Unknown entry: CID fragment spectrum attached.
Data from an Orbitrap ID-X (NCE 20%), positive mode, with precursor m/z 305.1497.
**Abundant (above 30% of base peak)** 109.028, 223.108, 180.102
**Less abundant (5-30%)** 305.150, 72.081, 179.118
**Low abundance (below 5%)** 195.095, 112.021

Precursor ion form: [M+H]+. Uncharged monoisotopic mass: 304.1423. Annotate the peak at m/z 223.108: C11H15N2O3+. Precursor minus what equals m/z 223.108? C5H6O. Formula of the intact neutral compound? C16H20N2O4. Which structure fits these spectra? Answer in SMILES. Cc1occc1C(=O)NCCCCNC(=O)c1ccoc1C.
